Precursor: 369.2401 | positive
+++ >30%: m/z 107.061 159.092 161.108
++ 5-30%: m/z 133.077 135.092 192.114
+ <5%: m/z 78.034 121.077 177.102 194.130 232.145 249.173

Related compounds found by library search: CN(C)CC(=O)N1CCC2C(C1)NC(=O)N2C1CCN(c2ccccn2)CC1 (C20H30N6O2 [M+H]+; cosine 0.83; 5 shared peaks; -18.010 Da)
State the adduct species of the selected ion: [M+H]+
Give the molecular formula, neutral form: C20H28N6O
Which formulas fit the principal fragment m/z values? 161.108 C10H13N2+, 159.092 C10H11N2+, 107.061 C6H7N2+
Annotated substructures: lactam, secondary amine, pyridine, piperidine, pyrazole
Proposed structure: CCn1cc(C2NC(=O)CCC2NC2CCN(c3ccccn3)CC2)cn1
Instrument: Bruker timsTOF Pro 2
Which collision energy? 40 eV
Collision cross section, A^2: 187.7
